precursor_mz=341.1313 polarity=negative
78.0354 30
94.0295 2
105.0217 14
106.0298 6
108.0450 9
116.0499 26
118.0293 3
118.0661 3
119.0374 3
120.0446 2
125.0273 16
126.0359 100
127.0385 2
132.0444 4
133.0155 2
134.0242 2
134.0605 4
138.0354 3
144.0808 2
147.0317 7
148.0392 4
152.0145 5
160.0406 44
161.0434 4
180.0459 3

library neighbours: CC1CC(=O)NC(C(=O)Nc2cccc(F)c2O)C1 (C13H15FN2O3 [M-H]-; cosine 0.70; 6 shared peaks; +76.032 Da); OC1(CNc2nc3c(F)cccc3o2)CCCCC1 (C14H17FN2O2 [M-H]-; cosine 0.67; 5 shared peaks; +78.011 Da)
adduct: [M-H]-
neutral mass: 342.1380
formula: C19H19FN2O3
smiles: CC(=O)N1CC(CCC(=O)Nc2cccc(O)c2F)c2ccccc21
instrument: Bruker timsTOF Pro 2
collision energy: 60 eV
ccs: 176.3
